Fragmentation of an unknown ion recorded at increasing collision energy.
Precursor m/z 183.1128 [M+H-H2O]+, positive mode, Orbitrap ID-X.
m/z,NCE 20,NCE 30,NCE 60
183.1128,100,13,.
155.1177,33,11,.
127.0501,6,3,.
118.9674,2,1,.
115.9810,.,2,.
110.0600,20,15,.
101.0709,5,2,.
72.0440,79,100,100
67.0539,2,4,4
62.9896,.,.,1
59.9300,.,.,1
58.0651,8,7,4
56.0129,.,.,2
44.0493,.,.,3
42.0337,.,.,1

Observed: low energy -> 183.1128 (C9H15N2O2+) base peak; high energy -> 72.0440 (C3H6NO+) base peak.
fragments: 155.1177 C8H15N2O+, 110.0600 C6H8NO+, 72.0440 C3H6NO+
formula: C9H16N2O3
smiles: OC(=O)C1CCCN(C(=O)N(C)C)C1
